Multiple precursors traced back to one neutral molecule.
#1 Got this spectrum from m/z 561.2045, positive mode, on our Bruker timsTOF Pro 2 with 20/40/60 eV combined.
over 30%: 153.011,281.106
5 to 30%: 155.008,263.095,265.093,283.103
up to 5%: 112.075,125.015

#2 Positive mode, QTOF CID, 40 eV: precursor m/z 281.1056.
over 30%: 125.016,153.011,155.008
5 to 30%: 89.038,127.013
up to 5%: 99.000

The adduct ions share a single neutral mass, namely 280.0986 from 561.2045 as [2M+H]+, 280.0983 from 281.1056 as [M+H]+.
formula: C14H17ClN2O2
fragments: from the [2M+H]+ precursor, 281.106 C14H18ClN2O2+, 263.095 C14H16ClN2O+, 153.011 C8H6ClO+, 125.015 C7H6Cl+, 112.075 C6H10NO+
smiles: Cc1c(Cl)cccc1C(=O)NCC1CCCC(=O)N1
